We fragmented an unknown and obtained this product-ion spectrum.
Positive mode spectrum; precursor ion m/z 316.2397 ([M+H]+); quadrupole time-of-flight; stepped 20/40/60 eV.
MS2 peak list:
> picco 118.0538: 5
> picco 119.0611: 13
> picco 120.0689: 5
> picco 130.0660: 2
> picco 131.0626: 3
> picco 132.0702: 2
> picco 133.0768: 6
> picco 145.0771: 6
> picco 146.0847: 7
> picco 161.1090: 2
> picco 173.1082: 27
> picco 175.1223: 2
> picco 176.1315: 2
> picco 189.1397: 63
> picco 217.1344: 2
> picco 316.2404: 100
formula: C19H29N3O
groups: amide, aniline nitrogen, benzene ring, piperidine
smiles: O=C(CNc1ccccc1N1CCCCC1)NC1CCCCC1
